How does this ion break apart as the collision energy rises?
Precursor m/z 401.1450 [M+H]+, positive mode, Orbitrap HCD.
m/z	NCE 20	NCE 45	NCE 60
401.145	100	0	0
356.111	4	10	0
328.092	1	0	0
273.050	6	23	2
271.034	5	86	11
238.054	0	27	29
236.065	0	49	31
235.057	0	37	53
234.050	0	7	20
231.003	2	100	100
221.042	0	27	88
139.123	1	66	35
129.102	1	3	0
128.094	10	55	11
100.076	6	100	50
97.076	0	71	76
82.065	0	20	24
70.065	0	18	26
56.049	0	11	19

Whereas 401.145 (C22H26ClN2OS+) is the most intense fragment under gentle conditions, 231.003 (C13H8ClS+) prevails under harsh ones.
1. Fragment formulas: 273.050 C16H14ClS+, 271.034 C16H12ClS+, 238.054 C16H11Cl+, 236.065 C16H12S+, 235.057 C16H11S+, 234.050 C16H10S+, 231.003 C13H8ClS+, 221.042 C15H9S+
2. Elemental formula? C22H25ClN2OS
3. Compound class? Organoheterocyclic compounds > Benzothiopyrans > 1-benzothiopyrans
4. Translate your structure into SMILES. OCCN1CCN(CCC=C2c3ccccc3Sc3ccc(Cl)cc32)CC1
5. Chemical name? Zuclopenthixol
